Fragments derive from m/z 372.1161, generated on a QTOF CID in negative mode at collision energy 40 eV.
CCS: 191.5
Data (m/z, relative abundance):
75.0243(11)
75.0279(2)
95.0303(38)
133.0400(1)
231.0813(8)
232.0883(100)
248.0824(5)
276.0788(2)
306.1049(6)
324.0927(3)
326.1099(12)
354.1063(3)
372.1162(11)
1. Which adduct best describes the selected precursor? [M-H]-
2. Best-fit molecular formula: C22H16FN3O2
3. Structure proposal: c12ccccc1nc(O)c(-c1cc(C)ccc1NC(=O)c1cccc(F)c1)n2
